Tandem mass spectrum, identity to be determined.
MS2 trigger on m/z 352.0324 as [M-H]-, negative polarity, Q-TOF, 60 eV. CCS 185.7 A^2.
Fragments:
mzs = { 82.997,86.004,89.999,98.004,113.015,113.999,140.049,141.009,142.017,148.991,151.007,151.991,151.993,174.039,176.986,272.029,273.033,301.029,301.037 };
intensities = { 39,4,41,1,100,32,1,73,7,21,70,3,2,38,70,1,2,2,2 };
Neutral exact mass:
353.0390
Which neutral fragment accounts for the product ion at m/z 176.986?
C10H9NS
Neutral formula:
C18H12ClN3OS
Rings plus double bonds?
14
What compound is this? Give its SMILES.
c1(-c2cccs2)ccc(C(=O)Nc2ccc(Cl)c(C#N)c2)c(C)n1
